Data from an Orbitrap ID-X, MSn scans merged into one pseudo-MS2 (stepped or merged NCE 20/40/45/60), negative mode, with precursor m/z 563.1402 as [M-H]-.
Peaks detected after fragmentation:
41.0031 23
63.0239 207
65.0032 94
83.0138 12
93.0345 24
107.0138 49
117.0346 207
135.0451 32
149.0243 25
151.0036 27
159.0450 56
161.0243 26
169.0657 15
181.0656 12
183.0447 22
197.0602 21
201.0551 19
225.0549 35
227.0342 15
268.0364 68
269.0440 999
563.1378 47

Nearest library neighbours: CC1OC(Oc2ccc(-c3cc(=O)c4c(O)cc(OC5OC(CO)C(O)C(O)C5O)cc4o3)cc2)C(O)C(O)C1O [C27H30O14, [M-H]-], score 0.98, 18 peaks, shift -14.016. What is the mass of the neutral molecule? 564.1479. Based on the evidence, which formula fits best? C26H28O14. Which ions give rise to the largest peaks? 268.0364 C15H8O5-, 225.0549 C14H9O3-, 135.0451 C8H7O2-, 117.0346 C8H5O-, 107.0138 C6H3O2-, 65.0032 C4HO-, 63.0239 C5H3-. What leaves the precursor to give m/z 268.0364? C11H19O9. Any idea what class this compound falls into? Flavonoid glycosides. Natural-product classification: Shikimates and Phenylpropanoids / Flavonoids. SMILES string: O=c1cc(-c2ccc(O)cc2)oc2cc(OC3OC(CO)C(O)C(O)C3OC3OCC(O)(CO)C3O)cc(O)c12. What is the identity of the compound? apiin.
